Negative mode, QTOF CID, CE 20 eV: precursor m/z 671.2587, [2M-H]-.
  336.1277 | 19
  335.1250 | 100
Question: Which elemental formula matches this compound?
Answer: C16H20N2O6
Question: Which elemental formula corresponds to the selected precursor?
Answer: C32H39N4O12-
